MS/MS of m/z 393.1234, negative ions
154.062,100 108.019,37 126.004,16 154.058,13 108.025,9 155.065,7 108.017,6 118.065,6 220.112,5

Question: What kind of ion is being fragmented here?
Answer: [M+HCOO]-
Question: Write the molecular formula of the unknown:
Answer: C16H20N4O3S
Question: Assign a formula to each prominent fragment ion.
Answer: 154.062 C6H8N3O2-; 108.019 C4H2N3O-
Question: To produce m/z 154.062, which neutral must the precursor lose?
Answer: C11H13NO3S
Question: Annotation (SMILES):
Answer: CCOC(=O)c1c[nH]n(C2CCN(C(=O)c3cccs3)CC2)c1=N
Question: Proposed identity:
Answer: ethyl 3-imino-2-[1-(thiophene-2-carbonyl)piperidin-4-yl]-2,3-dihydro-1H-pyrazole-4-carboxylate
Question: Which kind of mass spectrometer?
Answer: Bruker timsTOF Pro 2
Question: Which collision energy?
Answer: 40 eV
Question: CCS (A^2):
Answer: 199.8
